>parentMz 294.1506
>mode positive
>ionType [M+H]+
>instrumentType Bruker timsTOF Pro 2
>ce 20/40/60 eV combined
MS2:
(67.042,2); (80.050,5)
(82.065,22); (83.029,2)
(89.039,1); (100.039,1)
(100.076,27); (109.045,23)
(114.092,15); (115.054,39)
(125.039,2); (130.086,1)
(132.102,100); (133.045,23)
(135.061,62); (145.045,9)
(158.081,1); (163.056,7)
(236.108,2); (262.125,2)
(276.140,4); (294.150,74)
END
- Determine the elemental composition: C16H20FNO3
- Translate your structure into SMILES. COC1CC(CO)N(C(=O)CC=Cc2ccccc2F)C1
